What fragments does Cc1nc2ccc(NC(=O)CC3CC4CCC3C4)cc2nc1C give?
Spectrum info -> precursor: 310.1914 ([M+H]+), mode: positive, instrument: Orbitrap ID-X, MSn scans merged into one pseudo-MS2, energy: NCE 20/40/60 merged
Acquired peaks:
```text
310.1911   62 C19H24N3O+
175.0865   6
174.1025   100 C10H12N3+
159.0790   8 C9H9N3+
157.0759   2 C10H9N2+
133.0759   12
133.0634   8
132.0681   4
106.0650   5 C7H8N+
92.0494   16
91.0415   3
80.0494   3
67.0540   4 C5H7+
65.0385   12 C5H5+
```
